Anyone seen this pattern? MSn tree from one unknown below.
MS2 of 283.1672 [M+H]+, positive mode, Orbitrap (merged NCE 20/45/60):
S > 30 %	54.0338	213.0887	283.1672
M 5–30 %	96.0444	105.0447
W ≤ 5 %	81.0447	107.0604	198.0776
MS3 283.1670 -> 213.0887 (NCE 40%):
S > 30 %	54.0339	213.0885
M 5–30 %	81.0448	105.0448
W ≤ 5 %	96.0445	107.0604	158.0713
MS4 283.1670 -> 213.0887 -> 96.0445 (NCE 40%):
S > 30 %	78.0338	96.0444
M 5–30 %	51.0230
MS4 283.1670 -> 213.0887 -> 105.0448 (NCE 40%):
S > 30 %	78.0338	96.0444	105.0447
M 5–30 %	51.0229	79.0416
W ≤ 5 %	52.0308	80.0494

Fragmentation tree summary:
C15H19N6+ -(C5H10)-> C10H9N6+
formula: C15H18N6
smiles: CCC(CC)Nc1ccc2nnc(-c3ccccn3)n2n1
